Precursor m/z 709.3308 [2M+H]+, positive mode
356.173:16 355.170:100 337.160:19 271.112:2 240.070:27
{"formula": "C17H26N2O4S", "precursor_ion": "C34H53N4O8S2+", "fragments": "240.070 C11H14NO3S+", "name": "3-(dimethylsulfamoyl)-N-[(1R,2R)-2-hydroxycyclopentyl]-N,4,5-trimethylbenzamide", "smiles": "Cc1cc(C(=O)N(C)C2CCCC2O)cc(S(=O)(=O)N(C)C)c1C", "instrument": "Bruker timsTOF Pro 2", "collision_energy": "40 eV", "ccs": "253.5"}
